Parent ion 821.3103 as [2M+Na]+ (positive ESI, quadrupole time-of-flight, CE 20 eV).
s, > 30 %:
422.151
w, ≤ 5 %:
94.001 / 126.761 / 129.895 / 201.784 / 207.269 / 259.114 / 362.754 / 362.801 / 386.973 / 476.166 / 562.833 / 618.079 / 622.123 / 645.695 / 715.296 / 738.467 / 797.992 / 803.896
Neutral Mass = 399.1617
Precursor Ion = C42H50N6NaO6S2+
Formula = C21H25N3O3S
Smiles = CCN(CC)S(=O)(=O)c1ccc(C(C)NC(=O)c2cc3ccccc3[nH]2)cc1
